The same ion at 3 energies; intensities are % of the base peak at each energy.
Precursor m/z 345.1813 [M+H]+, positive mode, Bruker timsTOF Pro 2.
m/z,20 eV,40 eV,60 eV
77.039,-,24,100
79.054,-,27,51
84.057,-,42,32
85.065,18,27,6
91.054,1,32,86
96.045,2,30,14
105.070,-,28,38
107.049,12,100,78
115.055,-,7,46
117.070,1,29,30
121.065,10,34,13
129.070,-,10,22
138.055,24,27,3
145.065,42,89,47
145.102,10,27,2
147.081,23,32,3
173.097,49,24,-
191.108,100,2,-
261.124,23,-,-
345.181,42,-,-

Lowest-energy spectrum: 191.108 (C12H15O2+) on top. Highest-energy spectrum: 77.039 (C6H5+) on top.
Exercise: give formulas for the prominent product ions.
261.124 C14H17N2O3+, 191.108 C12H15O2+, 173.097 C12H13O+, 147.081 C10H11O+, 145.102 C11H13+, 145.065 C10H9O+, 138.055 C7H8NO2+, 129.070 C10H9+
Formula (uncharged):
C19H24N2O4
Propose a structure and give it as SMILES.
CCc1noc(C)c1C(=O)NCc1cccc(OCC2CCCO2)c1
Known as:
3-ethyl-5-methyl-N-({3-[(oxolan-2-yl)methoxy]phenyl}methyl)-1,2-oxazole-4-carboxamide
